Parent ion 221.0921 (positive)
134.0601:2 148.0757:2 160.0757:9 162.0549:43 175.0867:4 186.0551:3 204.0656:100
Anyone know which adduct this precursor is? [M+H]+. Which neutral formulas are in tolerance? C11H12N2O3 (+0.1 ppm), C9H14F2N2S (+1.1 ppm), C6H13ClN6O (+4.0 ppm). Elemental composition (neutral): C11H12N2O3. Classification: Organoheterocyclic compounds > Indoles and derivatives > Tryptamines and derivatives. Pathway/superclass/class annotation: Amino acids and Peptides > Small peptides. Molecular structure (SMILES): NC(Cc1c[nH]c2ccc(O)cc12)C(=O)O. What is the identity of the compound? 5-hydroxy-L-tryptophan. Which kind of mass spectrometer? Orbitrap ID-X. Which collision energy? NCE 20%.
